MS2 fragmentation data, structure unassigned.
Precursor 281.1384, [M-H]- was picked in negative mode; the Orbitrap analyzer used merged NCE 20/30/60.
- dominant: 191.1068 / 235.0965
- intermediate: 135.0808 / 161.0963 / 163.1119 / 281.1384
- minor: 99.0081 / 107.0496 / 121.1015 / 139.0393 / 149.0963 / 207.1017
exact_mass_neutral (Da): 282.1467. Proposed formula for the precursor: C15H21O5-. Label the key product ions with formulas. 235.0965 C13H15O4-; 191.1068 C12H15O2-; 163.1119 C11H15O-. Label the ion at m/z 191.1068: C12H15O2-. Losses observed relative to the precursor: C2H6O (ethanol) to 235.0965. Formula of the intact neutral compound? C15H22O5. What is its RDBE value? 5. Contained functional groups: carboxylic acid, ester, ketone. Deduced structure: CCOC(=O)C1C2CCC(=O)C2CC(CC)C1C(=O)O.
